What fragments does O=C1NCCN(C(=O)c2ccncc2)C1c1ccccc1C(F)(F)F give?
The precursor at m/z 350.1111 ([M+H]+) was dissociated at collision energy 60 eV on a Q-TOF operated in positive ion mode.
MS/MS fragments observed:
79.0421 100, 80.0498 43, 195.0737 22, 135.0564 18, 152.0312 16, 78.0347 13, 119.0610 12, 159.0427 10, 231.0736 9, 94.0655 9, 107.0372 8, 134.0409 7, 148.0573 7, 109.0463 6, 121.0764 6, 146.0718 5, 154.0475 5, 106.0300 5, 130.0654 4, 133.0461 4
